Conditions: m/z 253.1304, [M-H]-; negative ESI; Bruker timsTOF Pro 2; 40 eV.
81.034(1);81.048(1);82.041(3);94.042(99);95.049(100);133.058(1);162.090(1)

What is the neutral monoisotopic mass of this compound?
254.1379
Elemental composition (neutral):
C11H18N4O3
Assign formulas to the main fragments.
95.049 C6H7O-; 94.042 C4H4N3-; 82.041 C3H4N3-
Neutral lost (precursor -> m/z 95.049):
C5H10N4O2
Write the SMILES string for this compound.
C(OC)C1(C(=O)O)CCCN1Cc1cnnn1C
